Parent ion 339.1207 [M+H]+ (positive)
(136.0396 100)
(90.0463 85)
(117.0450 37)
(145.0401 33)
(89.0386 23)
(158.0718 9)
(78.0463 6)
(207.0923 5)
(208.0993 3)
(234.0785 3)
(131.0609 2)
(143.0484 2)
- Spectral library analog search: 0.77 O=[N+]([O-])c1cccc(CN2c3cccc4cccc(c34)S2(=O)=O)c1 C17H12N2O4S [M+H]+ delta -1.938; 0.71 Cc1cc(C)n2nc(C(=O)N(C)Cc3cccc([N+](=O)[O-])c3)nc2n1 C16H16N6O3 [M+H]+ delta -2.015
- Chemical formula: C16H14N6O3
- Give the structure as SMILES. CN(Cc1cccc([N+](=O)[O-])c1)C(=O)c1cccc(-n2cnnn2)c1
- Which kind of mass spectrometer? Bruker timsTOF Pro 2
- Energy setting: 40 eV
- CCS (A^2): 178.5
